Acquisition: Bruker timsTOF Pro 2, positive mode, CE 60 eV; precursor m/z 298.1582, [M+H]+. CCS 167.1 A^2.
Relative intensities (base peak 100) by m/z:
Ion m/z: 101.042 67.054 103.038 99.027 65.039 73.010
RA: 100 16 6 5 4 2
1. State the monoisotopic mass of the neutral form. 297.1511
2. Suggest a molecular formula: C14H23N3O2S
3. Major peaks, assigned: 101.042 C5H9S+; 99.027 C5H7S+; 67.054 C5H7+; 65.039 C5H5+
4. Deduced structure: C(NC1CCCSC1)(c1nc(C)no1)C1CCOCC1
